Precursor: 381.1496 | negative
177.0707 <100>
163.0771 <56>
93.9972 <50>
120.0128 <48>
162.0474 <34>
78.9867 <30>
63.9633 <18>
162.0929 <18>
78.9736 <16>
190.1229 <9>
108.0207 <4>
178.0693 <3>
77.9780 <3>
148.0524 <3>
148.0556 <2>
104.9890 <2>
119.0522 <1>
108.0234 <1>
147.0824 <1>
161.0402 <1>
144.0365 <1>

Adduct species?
[M-H]-
Determine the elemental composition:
C18H26N2O5S
Proposed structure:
CC1(C)Cc2cccc(OCC(=O)N3CCC(NS(C)(=O)=O)CC3)c2O1
Which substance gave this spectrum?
N-(1-{2-[(2,2-dimethyl-2,3-dihydro-1-benzofuran-7-yl)oxy]acetyl}piperidin-4-yl)methanesulfonamide
Instrument:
Bruker timsTOF Pro 2
Which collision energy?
60 eV
Collision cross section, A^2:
192.1
